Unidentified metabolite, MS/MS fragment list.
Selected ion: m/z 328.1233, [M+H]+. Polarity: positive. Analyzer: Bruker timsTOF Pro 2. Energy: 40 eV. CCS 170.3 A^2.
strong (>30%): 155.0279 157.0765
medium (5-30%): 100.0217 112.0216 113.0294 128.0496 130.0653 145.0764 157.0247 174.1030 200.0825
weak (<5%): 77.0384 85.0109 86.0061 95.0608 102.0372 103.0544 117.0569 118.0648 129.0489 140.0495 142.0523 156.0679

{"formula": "C16H17N5OS", "smiles": "Cc1ncsc1CNC(=O)NCc1cnn(-c2ccccc2)c1"}
